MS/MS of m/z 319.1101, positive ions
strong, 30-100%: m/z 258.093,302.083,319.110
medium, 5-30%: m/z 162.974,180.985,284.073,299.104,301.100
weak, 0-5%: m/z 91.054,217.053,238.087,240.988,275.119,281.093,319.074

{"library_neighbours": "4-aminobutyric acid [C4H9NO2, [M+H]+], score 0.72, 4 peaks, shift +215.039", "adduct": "[M+H]+", "formula": "C16H15FN2O4", "fragments": "302.083 C16H13FNO4+, 284.073 C16H11FNO3+, 258.093 C15H13FNO2+", "class": "Organoheterocyclic compounds > Quinolines and derivatives > Quinoline carboxylic acids", "smiles": "CC1COc2c(C3(N)CC3)c(F)cc3c(=O)c(C(=O)O)cn1c23", "name": "Pazufloxacin", "instrument": "Orbitrap ID-X", "collision_energy": "NCE 20"}
